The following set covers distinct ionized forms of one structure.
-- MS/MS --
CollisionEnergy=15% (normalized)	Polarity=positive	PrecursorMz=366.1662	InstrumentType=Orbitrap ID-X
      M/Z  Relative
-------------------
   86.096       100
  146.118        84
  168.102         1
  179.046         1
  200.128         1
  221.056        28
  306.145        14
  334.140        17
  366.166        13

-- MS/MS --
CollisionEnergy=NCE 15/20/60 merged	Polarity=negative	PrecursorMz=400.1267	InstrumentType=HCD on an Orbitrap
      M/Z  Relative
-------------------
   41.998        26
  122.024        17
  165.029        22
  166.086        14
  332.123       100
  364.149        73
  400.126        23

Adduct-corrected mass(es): 365.1589 from 366.1662 as [M+H]+, 365.1573 from 400.1267 as [M+Cl]-.
State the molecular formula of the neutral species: C17H23N3O6
Fragmentation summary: from the [M+H]+ precursor, 334.140 C16H20N3O5+, 306.145 C15H20N3O4+, 221.056 C10H9N2O4+, 146.118 C7H16NO2+, 86.096 C5H12N+
Translate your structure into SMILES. COC(=O)C(CC(C)C)NC(=O)CCNC(=O)c1ccc([N+](=O)[O-])cc1
